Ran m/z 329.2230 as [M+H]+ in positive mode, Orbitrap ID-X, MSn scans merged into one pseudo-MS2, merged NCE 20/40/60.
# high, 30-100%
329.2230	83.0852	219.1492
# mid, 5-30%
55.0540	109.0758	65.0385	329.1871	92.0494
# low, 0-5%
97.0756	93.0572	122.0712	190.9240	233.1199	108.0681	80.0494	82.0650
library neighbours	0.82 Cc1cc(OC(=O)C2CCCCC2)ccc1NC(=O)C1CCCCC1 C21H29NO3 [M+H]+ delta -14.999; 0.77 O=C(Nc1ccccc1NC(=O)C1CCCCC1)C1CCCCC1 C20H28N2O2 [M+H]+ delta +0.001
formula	C20H28N2O2
fragments	219.1492 C13H19N2O+; 83.0852 C6H11+; 55.0540 C4H7+
smiles	O=C(Nc1ccc(NC(=O)C2CCCCC2)cc1)C1CCCCC1
